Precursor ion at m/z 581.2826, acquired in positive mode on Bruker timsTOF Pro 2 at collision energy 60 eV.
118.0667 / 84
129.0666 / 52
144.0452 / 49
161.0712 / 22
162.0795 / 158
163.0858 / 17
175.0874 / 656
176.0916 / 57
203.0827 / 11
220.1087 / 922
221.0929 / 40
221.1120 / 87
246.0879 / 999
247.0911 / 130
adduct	[2M+H]+
formula	C14H18N4O3
smiles	C(=O)(NCC)NC(=O)CNc1cccc2c1CN(C)C2=O
